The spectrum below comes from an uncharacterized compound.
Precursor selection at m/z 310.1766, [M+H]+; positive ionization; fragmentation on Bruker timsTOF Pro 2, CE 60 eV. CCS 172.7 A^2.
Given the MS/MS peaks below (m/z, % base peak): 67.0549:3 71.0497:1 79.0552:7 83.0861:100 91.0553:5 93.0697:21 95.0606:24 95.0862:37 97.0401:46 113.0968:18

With [M+H]+ as the ion type, we get M = 310.1766 - 1.0073 = 309.1693.
20 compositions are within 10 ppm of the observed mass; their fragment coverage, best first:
C15H23N3O4 +1.5 ppm, 100%
C13H25F2N3OS +2.2 ppm, 100%
C13H20FN7O -6.5 ppm, 100%
C14H26F2NO2P +7.8 ppm, 100%
C13H22F3N3O2 +9.4 ppm, 100%
Tie-break: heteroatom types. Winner C15H23N3O4 (+1.5 ppm, RDBE 6); runner-up C13H20FN7O needs more element kinds.
Major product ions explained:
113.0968 C7H13O+, loss of C8H11N3O3
97.0401 C4H5N2O+, loss of C11H19NO3
95.0862 C7H11+, loss of C8H13N3O4
95.0606 C5H7N2+, loss of C10H17NO4
93.0697 C7H9+, loss of C8H15N3O4
83.0861 C6H11+, loss of C9H13N3O4
79.0552 C6H7+, loss of C9H17N3O4
Annotated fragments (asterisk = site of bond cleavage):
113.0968 *C1OCCC1C(C)C
97.0401 *Cc1nc(C)no1
83.0861 *CCC(*)C(C)C
On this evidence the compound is 3-methyl-5-[({1-[(2R,3R)-3-(propan-2-yl)oxolane-2-carbonyl]azetidin-3-yl}oxy)methyl]-1,2,4-oxadiazole (C15H23N3O4), SMILES Cc1noc(COC2CN(C(=O)C3OCCC3C(C)C)C2)n1.
